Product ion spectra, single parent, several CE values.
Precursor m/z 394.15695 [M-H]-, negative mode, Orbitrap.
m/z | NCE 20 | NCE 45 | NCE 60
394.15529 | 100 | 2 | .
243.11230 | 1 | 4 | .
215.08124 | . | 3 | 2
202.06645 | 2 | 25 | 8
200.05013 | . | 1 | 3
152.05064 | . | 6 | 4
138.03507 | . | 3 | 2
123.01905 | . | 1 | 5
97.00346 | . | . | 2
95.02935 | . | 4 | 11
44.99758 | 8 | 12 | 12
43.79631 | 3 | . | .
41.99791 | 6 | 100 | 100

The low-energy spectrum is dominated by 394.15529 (C22H21FN3O3-), the high-energy spectrum by 41.99791 (CNO-).
FORMULA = C22H22FN3O3
SMILES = c1cc(F)cc(C(=O)N2CCCC3(C2)NC(=O)N(Cc2ccc(C)cc2)C3=O)c1
